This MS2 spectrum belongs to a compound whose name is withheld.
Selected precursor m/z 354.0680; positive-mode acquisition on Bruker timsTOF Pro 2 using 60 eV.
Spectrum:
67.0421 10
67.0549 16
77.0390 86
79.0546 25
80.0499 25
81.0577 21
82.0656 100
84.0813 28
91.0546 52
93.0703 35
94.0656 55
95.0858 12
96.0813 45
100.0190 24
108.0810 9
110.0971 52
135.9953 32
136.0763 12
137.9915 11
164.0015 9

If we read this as [M+H]+, the neutral should be 354.0680 - 1.0073 = 353.0607 Da.
126 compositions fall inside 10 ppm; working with C15H16ClN3O3S (+1.8 ppm; RDBE 9).
The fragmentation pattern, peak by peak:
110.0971 C7H12N+, loss of C8H5ClN2O3S
94.0656 C6H8N+, loss of C9H9ClN2O3S
91.0546 C7H7+, loss of C8H10ClN3O3S
82.0656 C5H8N+, loss of C10H9ClN2O3S
77.0390 C6H5+, loss of C9H12ClN3O3S; phenyl
Best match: O=S(=O)(NC1CCC(=O)NC12CCC2)c1cccc(Cl)c1C#N [C15H16ClN3O3S]
